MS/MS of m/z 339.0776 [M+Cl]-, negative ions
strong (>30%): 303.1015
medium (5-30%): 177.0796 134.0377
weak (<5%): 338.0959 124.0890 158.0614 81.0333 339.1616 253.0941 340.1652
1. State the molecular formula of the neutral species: C15H17ClN4O
2. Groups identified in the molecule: amide; secondary amine; benzene ring; pyrrolidine; pyrazole; aryl chloride
3. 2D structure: O=C(Cc1ccc(Cl)cc1)Nc1cn[nH]c1C1CCNC1
4. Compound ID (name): 2-(4-chlorophenyl)-N-[5-(pyrrolidin-3-yl)-1H-pyrazol-4-yl]acetamide
5. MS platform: Bruker timsTOF Pro 2
6. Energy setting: stepped 20/40/60 eV
7. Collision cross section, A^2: 180.9
